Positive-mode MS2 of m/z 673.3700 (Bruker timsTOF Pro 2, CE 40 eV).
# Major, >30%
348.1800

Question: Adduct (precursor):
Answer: [2M+Na]+
Question: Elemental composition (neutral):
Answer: C18H23N5O
Question: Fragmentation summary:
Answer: 348.1800 C18H23N5NaO+
